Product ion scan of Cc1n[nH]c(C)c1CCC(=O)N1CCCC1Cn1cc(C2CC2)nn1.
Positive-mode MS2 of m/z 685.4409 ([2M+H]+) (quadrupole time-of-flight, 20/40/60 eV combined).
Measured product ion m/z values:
peak_list = [(343.2242,100),(234.1609,73),(126.0920,13),(109.0768,5)]
